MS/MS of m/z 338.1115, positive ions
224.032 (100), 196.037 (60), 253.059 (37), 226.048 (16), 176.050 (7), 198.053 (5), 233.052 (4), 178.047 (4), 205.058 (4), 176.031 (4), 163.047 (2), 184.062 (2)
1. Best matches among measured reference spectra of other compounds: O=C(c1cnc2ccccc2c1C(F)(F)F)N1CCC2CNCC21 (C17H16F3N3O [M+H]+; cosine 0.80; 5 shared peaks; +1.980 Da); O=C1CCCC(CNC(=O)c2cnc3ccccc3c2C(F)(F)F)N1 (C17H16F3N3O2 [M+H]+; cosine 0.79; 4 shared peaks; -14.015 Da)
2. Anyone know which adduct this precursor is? [M+H]+
3. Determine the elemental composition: C16H14F3N3O2
4. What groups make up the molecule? amide, benzene ring, pyridine, trifluoromethyl
5. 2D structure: O=C(CNC(=O)c1cnc2ccccc2c1C(F)(F)F)NC1CC1
6. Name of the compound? N-cyclopropyl-2-{[4-(trifluoromethyl)quinolin-3-yl]formamido}acetamide
7. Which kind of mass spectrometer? Bruker timsTOF Pro 2
8. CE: 40 eV
9. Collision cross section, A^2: 175.9
